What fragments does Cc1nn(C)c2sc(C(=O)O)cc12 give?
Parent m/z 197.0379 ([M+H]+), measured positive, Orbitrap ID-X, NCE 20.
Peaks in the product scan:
strong (>30%): 197.038 [C8H9N2O2S+]
medium (5-30%): 156.011 168.011 180.011 [C8H6NO2S+]
weak (<5%): 112.022 136.022 [C7H6NS+] 151.033 [C7H7N2S+] 153.048 [C7H9N2S+] 179.028 [C8H7N2OS+]
